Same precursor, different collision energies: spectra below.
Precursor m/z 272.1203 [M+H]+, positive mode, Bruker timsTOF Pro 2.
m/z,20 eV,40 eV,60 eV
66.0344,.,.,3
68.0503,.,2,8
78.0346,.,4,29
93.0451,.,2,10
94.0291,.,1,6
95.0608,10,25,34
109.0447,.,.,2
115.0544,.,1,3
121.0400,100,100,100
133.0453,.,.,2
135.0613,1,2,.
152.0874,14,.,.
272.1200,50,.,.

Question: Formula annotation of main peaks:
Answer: 152.0874 C9H11FN+, 121.0400 C6H5N2O+, 95.0608 C5H7N2+
Question: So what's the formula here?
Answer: C15H14FN3O
Question: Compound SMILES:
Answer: O=C(Nc1cccnc1)NC1(c2cccc(F)c2)CC1
